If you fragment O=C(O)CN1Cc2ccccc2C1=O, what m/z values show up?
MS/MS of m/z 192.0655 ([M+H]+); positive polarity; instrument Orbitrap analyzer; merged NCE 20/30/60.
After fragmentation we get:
91.0539:46 C7H7+;
109.0645:3;
117.0570:4 C8H7N+;
118.0411:3 C8H6O+;
118.0649:4 C8H8N+;
119.0490:6 C8H7O+;
146.0602:100 C9H8NO+;
192.0657:5 C10H10NO3+
